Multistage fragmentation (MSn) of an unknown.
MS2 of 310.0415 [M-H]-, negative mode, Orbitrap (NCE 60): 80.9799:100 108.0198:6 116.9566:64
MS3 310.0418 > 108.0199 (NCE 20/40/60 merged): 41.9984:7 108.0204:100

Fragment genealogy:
C13H13ClN3O2S- -(C9H11ClOS)-> C4H2N3O-
Q: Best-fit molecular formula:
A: C13H14ClN3O2S
Q: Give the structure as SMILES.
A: O=C(Nc1cnn(CC2CCCO2)c1)c1ccc(Cl)s1
Q: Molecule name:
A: 5-chloro-N-{1-[(oxolan-2-yl)methyl]-1H-pyrazol-4-yl}thiophene-2-carboxamide
